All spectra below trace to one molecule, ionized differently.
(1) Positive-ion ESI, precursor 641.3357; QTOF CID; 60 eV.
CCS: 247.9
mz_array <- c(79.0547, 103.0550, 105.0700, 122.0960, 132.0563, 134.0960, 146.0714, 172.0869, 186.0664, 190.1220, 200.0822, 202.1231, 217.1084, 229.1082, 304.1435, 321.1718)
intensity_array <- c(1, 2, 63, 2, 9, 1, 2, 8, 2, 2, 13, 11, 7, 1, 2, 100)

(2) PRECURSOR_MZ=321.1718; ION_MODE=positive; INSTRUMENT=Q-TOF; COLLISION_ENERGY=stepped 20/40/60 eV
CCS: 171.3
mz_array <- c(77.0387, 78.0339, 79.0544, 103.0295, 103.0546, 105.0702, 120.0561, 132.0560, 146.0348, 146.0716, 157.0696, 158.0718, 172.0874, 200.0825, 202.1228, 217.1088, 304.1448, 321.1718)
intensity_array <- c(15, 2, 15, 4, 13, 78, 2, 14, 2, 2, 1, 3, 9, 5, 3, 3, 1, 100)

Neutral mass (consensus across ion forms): 320.1642 from 641.3357 as [2M+H]+; 320.1645 from 321.1718 as [M+H]+
FORMULA	C19H20N4O
FRAGMENTS	from the [2M+H]+ precursor, 321.1718 C19H21N4O+, 202.1231 C13H16NO+, 200.0822 C11H10N3O+, 132.0563 C7H6N3+, 105.0700 C8H9+
SMILES	N#Cc1cccnc1NCC1CC(=O)N(CCc2ccccc2)C1
